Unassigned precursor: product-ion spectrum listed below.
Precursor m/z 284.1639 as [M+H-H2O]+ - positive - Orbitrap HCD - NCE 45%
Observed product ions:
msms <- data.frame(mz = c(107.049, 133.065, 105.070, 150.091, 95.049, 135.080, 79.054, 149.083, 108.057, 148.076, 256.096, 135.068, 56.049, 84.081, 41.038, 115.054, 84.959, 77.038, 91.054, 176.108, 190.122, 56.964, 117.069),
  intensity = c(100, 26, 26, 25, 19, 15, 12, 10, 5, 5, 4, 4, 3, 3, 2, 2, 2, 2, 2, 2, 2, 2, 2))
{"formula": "C18H23NO3", "smiles": "CC(COc1ccccc1)NC(C)C(O)c1ccc(O)cc1", "name": "isoxsuprine"}
